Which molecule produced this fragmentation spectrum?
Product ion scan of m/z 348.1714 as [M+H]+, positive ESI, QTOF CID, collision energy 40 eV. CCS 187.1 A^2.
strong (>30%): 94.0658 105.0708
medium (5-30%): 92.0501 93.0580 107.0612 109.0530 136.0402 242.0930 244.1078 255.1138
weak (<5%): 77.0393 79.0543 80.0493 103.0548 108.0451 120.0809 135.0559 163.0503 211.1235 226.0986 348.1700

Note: [M+H]+ assumed; M = 348.1714 - 1.0073 = 347.1641 Da.
Only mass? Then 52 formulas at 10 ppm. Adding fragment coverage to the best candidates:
C18H22FN3O3 -1.1 ppm, 100%
C21H21N3O2 +2.2 ppm, 100%
C11H19F2N9O2 +3.3 ppm, 100%
C16H22ClN7 +4.6 ppm, 100%
C18H25N3O2S -7.6 ppm, 100%
On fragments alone C21H21N3O2 and C16H22ClN7 are a draw. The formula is C21H21N3O2 (+2.2 ppm, RDBE 13).
Assign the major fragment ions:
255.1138 C15H15N2O2+, loss of C6H7N
242.0930 C13H12N3O2+, loss of C8H10
136.0402 C7H6NO2+, loss of C14H16N2
109.0530 C6H7NO+, loss of C15H15N2O
107.0612 C6H7N2+, loss of C15H15NO2
105.0708 C8H9+, loss of C13H13N3O2
94.0658 C6H8N+, loss of C15H14N2O2
93.0580 C6H7N+, loss of C15H15N2O2
92.0501 C6H6N+, loss of C15H16N2O2
Q: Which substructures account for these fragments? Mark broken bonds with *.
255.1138 *N(Cc1ccccc1C)C(=O)c1ccn(C)c(=O)c1
242.0930 *N(Cc1cccnc1)C(=O)c1ccn(C)c(=O)c1
136.0402 *C(=O)c1ccn(C)c(=O)c1
109.0530 *c1ccn(C)c(=O)c1
The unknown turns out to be 1-methyl-N-[(2-methylphenyl)methyl]-2-oxo-N-[(pyridin-3-yl)methyl]-1,2-dihydropyridine-4-carboxamide; its formula is C21H21N3O2 and its SMILES is Cc1ccccc1CN(Cc1cccnc1)C(=O)c1ccn(C)c(=O)c1.
